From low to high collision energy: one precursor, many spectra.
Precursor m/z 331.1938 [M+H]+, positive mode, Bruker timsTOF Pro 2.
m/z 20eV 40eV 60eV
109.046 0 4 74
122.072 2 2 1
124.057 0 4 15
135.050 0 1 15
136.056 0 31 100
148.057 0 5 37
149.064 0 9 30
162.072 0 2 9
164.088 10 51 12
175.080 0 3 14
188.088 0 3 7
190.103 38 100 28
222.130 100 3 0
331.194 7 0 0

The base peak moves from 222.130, C13H17FNO+, at the lowest energy to 136.056, C8H7FN+, at the highest.
Fragmentation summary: 222.130 C13H17FNO+; 190.103 C12H13FN+; 175.080 C11H10FN+; 164.088 C10H11FN+; 149.064 C9H8FN+; 148.057 C9H7FN+; 136.056 C8H7FN+; 135.050 C8H6FN+. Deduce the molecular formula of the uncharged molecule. C18H23FN4O. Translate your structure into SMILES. COC1CCN(c2ccc(F)cc2CN(C)c2ncccn2)CC1.
